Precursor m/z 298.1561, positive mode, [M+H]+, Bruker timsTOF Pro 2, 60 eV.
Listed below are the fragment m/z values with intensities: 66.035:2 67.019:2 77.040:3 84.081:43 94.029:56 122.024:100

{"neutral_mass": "297.1477", "precursor_ion": "C17H20N3O2+", "fragments": "122.024 C6H4NO2+, 94.029 C5H4NO+, 84.081 C5H10N+", "diagnostic_ions": "84.081 = tetrahydropyridinium (piperidine type); 77.040 = phenyl", "formula": "C17H19N3O2", "rdbe": "10", "groups": "amide; phenol; aniline nitrogen; benzene ring; pyridine; piperidine", "smiles": "O=C(c1cccnc1O)N1CCCC(Nc2ccccc2)C1"}
